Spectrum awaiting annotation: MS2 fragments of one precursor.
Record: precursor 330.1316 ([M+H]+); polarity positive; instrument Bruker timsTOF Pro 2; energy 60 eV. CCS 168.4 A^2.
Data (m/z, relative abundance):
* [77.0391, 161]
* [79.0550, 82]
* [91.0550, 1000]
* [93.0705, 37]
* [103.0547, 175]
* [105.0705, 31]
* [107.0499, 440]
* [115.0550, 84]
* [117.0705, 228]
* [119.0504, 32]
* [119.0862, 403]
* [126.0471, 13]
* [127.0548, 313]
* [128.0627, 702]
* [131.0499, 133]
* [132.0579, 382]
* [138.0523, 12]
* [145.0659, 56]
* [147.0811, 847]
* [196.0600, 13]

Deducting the [M+H]+ adduct from the precursor gives 330.1316 - 1.0073 = 329.1243 Da.
Accurate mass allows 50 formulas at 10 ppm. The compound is C16H18F3NO3 (+1.4 ppm, 7 rings plus double bonds).
Identify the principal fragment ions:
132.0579 C6H9FO2+, loss of C10H10F2NO
131.0499 C6H8FO2+, loss of C10H11F2NO
103.0547 C8H7+, loss of C8H12F3NO3
77.0391 C6H5+, loss of C10H14F3NO3; phenyl
What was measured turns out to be c12cc(CCN3CC(C(=O)O)C(C(F)(F)F)C3)ccc1OCC2, i.e. C16H18F3NO3.
